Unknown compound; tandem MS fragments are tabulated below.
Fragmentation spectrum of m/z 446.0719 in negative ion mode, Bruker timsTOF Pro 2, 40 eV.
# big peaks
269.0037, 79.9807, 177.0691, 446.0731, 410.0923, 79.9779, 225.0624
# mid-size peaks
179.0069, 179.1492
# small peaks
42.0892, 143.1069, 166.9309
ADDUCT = [M-H]-
FORMULA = C18H23Cl2N3O4S
SMILES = NS(=O)(=O)CC1CCCN(C(=O)C2CCCN2C(=O)c2cc(Cl)cc(Cl)c2)C1
